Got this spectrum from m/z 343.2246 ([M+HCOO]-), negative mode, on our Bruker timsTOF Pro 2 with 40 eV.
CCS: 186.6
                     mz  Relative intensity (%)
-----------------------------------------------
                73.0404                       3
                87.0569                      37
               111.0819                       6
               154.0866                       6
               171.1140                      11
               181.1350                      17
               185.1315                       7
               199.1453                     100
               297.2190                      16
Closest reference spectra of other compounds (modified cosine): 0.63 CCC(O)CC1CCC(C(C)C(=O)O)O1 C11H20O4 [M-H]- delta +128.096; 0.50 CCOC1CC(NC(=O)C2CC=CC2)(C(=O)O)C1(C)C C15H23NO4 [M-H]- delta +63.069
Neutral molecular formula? C16H30N2O3
Interpreted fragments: 199.1453 C10H19N2O2-, 181.1350 C10H17N2O-, 87.0569 C3H7N2O-
Proposed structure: CC(C)CCC(=O)NCC(=O)NCC1(O)CCCCCC1
